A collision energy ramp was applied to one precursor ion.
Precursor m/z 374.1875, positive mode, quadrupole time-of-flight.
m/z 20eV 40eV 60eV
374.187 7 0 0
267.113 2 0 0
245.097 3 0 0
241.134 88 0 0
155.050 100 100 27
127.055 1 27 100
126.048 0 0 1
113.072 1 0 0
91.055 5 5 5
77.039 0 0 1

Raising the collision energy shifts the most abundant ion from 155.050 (C11H7O+) to 127.055 (C10H7+).
adduct: [M+H]+
fragments: 241.134 C15H17N2O+, 155.050 C11H7O+, 127.055 C10H7+
formula: C23H23N3O2
smiles: O=C(NCc1ccccc1)N1CCN(C(=O)c2ccc3ccccc3c2)CC1
